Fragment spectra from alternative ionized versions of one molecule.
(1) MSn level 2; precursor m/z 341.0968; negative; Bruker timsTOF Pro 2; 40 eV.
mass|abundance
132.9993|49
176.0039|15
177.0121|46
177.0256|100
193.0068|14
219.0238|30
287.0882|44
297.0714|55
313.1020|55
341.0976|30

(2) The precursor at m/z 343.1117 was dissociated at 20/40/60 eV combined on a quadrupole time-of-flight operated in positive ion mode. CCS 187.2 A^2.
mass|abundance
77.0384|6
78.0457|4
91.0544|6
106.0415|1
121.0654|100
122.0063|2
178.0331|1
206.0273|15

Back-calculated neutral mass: 342.1041 from 341.0968 as [M-H]-, 342.1044 from 343.1117 as [M+H]+.
1. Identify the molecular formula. C18H18N2O3S
2. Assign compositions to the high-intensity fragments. from the [M+H]+ precursor, 206.0273 C10H8NO2S+; 121.0654 C8H9O+; 91.0544 C7H7+; 78.0457 C6H6+; 77.0384 C6H5+
3. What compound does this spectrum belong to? N-[(4-methoxyphenyl)methyl]-2-methyl-3-oxo-3,4-dihydro-2H-1,4-benzothiazine-6-carboxamide
4. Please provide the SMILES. COc1ccc(CNC(=O)c2ccc3c(c2)NC(=O)C(C)S3)cc1
